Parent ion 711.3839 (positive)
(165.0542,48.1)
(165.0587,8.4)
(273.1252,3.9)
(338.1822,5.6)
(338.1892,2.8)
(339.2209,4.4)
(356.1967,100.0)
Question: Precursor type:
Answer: [2M+H]+
Question: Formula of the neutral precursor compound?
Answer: C20H25N3O3
Question: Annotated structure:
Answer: COc1ccc(C(=O)N2CCC(NCc3ccccn3)CC2)c(OC)c1
Question: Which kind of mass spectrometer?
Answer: Bruker timsTOF Pro 2
Question: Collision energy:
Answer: 40 eV
Question: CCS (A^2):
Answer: 277.1
